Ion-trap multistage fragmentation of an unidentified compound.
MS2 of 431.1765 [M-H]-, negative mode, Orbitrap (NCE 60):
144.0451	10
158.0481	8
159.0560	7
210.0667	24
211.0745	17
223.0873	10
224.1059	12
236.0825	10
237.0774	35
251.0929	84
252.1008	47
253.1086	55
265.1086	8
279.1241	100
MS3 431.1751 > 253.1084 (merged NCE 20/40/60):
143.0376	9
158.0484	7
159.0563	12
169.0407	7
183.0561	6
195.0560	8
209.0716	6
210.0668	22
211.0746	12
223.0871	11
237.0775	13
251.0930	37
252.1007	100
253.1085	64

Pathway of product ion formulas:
C21H27N4O4S- -(C7H14O3S)-> C14H13N4O-
FORMULA: C21H28N4O4S
SMILES: c1(S(=O)(=O)C(C)(C)C)cc2c(Nc3n[nH]c(C)c3C)ccnc2cc1OCCOC
NAME: RIP2 kinase inhibitor 2
